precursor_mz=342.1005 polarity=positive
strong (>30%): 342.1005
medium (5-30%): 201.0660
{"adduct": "[M+H]+", "formula": "C18H16ClN3O2", "groups": "urea; benzene ring; pyridine; furan; aryl chloride", "smiles": "c1nc(-c2ccoc2)ccc1CNC(=O)NCc1ccc(Cl)cc1", "instrument": "Orbitrap ID-X", "collision_energy": "NCE 20%"}
